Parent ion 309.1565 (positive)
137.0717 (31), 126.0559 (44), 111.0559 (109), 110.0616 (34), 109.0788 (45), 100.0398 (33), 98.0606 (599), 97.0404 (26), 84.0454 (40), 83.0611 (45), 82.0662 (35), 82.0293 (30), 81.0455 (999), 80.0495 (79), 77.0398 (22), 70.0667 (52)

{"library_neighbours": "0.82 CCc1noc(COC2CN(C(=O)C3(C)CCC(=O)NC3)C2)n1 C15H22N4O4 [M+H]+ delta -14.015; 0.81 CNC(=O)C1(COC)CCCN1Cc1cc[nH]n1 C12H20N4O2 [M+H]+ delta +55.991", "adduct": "[M+H]+", "formula": "C14H20N4O4", "diagnostic_ions": "70.0667 = pyrrolinium (proline/pyrrolidine immonium)", "rdbe": "7", "groups": "amide, lactam", "smiles": "CCc1noc(COC2CN(C(=O)C3CC(=O)N(C)C3)C2)n1", "name": "4-{3-[(3-ethyl-1,2,4-oxadiazol-5-yl)methoxy]azetidine-1-carbonyl}-1-methylpyrrolidin-2-one", "instrument": "Bruker timsTOF Pro 2", "collision_energy": "60 eV", "ccs": "164.3"}
